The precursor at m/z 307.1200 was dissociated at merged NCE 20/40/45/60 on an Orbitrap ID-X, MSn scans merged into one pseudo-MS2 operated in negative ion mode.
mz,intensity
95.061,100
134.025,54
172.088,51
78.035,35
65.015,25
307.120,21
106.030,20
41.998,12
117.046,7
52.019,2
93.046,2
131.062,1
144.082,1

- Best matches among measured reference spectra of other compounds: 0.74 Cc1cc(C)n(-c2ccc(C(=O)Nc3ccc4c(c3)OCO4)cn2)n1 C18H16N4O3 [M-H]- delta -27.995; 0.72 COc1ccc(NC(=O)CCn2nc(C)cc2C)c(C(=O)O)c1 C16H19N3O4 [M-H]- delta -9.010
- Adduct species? [M-H]-
- Which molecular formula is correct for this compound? C17H16N4O2
- How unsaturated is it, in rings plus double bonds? 12
- Identify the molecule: 6-(3,5-DIMETHYL-1H-PYRAZOL-1-YL)-N-(4-HYDROXYPHENYL)PYRIDINE-3-CARBOXAMIDE
- Translate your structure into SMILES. N(C(=O)c1ccc(-n2nc(C)cc2C)nc1)c1ccc(O)cc1
